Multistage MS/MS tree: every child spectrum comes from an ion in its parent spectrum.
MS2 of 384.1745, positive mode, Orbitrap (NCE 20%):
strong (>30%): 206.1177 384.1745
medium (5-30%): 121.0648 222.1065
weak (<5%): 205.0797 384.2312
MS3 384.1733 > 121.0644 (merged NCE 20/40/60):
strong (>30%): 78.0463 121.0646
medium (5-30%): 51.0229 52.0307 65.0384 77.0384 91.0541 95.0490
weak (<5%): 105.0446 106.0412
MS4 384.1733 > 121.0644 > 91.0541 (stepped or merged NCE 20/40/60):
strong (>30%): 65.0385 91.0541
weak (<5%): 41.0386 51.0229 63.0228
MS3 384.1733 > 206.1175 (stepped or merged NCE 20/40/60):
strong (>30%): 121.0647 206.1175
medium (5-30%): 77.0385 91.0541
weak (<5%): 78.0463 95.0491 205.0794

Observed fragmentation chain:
C21H26N3O2S+ -(C13H17N3OS)-> C8H9O+ -(CH2O)-> C7H7+
C21H26N3O2S+ -(C9H10N2S)-> C12H16NO2+
Question: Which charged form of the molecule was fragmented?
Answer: [M+H]+
Question: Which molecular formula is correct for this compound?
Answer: C21H25N3O2S
Question: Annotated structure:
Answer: COc1ccc(CCC(=O)NCCn2nc(C)c(-c3cccs3)c2C)cc1
